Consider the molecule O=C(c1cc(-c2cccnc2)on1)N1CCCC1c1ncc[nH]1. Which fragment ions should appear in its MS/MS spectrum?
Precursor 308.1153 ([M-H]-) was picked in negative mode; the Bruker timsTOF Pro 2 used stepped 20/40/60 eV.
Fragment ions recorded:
65.9988 = 8
78.0347 = 3
103.0303 = 17
145.0410 = 100
